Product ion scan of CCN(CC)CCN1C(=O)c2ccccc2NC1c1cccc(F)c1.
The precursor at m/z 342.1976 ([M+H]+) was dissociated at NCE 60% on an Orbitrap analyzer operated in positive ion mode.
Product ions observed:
45.0334|3 100.1119|4[C6H14N+] 129.0446|18[C8H5N2+] 130.0286|3[C8H4NO+] 147.0552|5[C8H7N2O+] 198.0713|4[C13H9FN+] 205.0759|11[C14H9N2+] 222.0713|6[C15H9FN+] 225.0822|100[C14H10FN2+] 226.0663|31[C14H9FNO+] 239.0978|7[C15H12FN2+] 269.1084|12[C16H14FN2O+]
